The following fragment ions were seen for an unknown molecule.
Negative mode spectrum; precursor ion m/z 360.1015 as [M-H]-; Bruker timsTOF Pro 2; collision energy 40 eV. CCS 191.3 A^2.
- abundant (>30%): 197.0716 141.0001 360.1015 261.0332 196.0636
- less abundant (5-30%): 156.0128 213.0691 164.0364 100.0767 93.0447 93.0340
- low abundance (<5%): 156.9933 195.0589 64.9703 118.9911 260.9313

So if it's [M-H]-, the molecule itself is 360.1015 + 1.0073 = 361.1088 Da.
formula_candidates=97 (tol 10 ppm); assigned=C17H19N3O4S; error=-2.4 ppm; rdbe=10
Fragment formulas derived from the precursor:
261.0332 C12H9N2O3S-, loss of C5H9NO
213.0691 C9H13N2O2S-, loss of C8H5NO2
197.0716 C12H9N2O-, loss of C5H9NO3S
195.0589 C9H11N2OS-, loss of C8H7NO3
156.0128 C6H6NO2S-, loss of C11H12N2O2
141.0001 C6H5O2S-, loss of C11H13N3O2
100.0767 C5H10NO-, loss of C12H8N2O3S
93.0447 C5H5N2-, loss of C12H13NO4S
With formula C17H19N3O4S, the structure that explains the spectrum is O=C(Nc1ccccn1)c1cccc(S(=O)(=O)N2CCCC(O)C2)c1.
